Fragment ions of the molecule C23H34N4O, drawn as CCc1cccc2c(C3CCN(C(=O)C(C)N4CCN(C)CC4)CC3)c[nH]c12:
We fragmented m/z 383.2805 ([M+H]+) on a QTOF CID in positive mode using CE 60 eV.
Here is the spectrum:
- above 30% of base peak: 84.0816,127.1240
- 5-30%: 70.0661,97.0766,98.0847,112.1002
- below 5%: 82.0661
Collision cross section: 205.0
